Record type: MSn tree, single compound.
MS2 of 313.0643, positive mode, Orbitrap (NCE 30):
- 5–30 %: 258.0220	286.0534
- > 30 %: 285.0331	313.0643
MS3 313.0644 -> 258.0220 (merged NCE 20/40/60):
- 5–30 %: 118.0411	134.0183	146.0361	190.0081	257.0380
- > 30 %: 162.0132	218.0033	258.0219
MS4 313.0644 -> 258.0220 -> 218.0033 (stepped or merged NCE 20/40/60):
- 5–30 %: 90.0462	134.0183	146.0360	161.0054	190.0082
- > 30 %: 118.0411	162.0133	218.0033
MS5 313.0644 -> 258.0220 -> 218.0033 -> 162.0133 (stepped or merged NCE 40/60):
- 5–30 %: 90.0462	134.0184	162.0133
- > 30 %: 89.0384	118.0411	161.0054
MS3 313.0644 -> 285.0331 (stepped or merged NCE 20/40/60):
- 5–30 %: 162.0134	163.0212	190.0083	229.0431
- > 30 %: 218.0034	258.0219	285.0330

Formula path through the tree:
C16H13N2O3S+ -(C3H5N)-> C13H8NO3S+ -(C2H2N)-> C11H6O3S+ -(C2O2)-> C9H6OS+
C16H13N2O3S+ -(C2H4)-> C14H9N2O3S+
Which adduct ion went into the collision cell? [M+H]+
What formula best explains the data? C16H12N2O3S
Structure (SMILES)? CCOc1ccc2cc(-c3csc(CC#N)n3)c(=O)oc2c1
